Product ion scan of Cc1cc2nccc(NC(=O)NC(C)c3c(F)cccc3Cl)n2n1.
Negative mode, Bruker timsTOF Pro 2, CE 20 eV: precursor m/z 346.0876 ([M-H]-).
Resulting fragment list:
> 30 %: 147.0677 [C7H7N4-]
5–30 %: 172.0620 [C8H6N5-],283.0751,346.0876 [C16H14ClFN5O-]
